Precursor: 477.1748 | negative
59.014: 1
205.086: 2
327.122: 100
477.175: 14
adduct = [M-H]-
neutral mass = 478.1839
formula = C24H30O10
precursor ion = C24H29O10-
class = Phenylpropanoids and polyketides > Diarylheptanoids > Linear diarylheptanoids
np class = Shikimates and Phenylpropanoids / Diarylheptanoids
name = Oregonin
smiles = O=C(CCc1ccc(O)c(O)c1)CC(CCc1ccc(O)c(O)c1)OC1OCC(O)C(O)C1O
main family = Betulaceae
instrument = Orbitrap ID-X
collision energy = NCE 20
